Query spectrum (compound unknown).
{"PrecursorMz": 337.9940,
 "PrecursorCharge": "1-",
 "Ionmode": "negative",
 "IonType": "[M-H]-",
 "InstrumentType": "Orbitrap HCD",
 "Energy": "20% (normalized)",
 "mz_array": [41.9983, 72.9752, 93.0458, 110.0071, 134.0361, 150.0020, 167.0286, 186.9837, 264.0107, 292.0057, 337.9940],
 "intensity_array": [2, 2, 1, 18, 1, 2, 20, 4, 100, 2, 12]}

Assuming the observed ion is [M-H]-, M is 337.9940 + 1.0073 = 339.0013 Da.
Within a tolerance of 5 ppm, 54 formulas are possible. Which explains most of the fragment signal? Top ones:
C11H10N5O2PS2 -0.2 ppm, 100%
C11H12Cl2FN3O2S +0.4 ppm, 100%
C12H10ClN5OS2 -0.7 ppm, 100%
C9H8ClF2N5O3S +2.5 ppm, 100%
C14H11Cl2N3OS +3.8 ppm, 100%
Explained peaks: C14H11Cl2N3OS ties C11H10N5O2PS2. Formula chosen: C14H11Cl2N3OS (+3.8 ppm, RDBE 10).
Going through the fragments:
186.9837 C7H5Cl2N2-, loss of C7H5NOS
167.0286 C7H7N2OS-, loss of C7H3Cl2N
110.0071 C5H4NS-, loss of C9H6Cl2N2O
Fragment-to-structure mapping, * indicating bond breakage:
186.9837 *NN=Cc1ccc(Cl)c(Cl)c1
167.0286 *NC(=O)CSc1ccccn1
110.0071 *Sc1ccccn1
Here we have N'-(3,4-dichlorobenzylidene)-2-(2-pyridinylsulfanyl)acetohydrazide, C14H11Cl2N3OS, whose SMILES is O=C(CSc1ccccn1)NN=Cc1ccc(Cl)c(Cl)c1.
